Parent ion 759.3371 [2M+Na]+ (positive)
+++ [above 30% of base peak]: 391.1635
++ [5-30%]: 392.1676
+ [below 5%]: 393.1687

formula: C21H24N2O4
fragments: 391.1635 C21H24N2NaO4+
instrument: Bruker timsTOF Pro 2
collision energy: 40 eV
ccs: 264.6
